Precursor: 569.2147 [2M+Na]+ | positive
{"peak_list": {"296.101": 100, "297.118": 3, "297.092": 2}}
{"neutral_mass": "273.1113", "formula": "C14H15N3O3", "instrument": "Bruker timsTOF Pro 2", "collision_energy": "20/40 eV combined", "ccs": "236.9"}
